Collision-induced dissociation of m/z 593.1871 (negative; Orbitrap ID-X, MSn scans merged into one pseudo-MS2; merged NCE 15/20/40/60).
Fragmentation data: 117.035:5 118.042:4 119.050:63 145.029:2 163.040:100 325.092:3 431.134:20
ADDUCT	[M-H]-
FORMULA	C28H34O14
SMILES	O=C(C=Cc1ccc(OC2OC(CO)C(O)C(O)C2O)cc1)OCc1ccc(OC2OC(CO)C(O)C(O)C2O)cc1
NAME	Shancigusin I
